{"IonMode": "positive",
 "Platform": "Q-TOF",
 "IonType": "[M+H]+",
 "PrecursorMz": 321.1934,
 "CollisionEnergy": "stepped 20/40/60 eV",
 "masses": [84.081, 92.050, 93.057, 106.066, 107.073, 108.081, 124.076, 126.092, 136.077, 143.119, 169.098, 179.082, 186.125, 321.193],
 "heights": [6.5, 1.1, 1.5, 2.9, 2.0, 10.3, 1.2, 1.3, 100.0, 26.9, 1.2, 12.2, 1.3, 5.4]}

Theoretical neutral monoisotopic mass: 320.1848
Mass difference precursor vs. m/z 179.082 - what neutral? C7H14N2O
Best-fit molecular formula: C16H24N4O3
Canonical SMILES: CC(=O)NC1CCCN(C(=O)NCc2ccc(C)n(C)c2=O)C1
Substance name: N-[(1,6-dimethyl-2-oxo-1,2-dihydropyridin-3-yl)methyl]-3-acetamidopiperidine-1-carboxamide
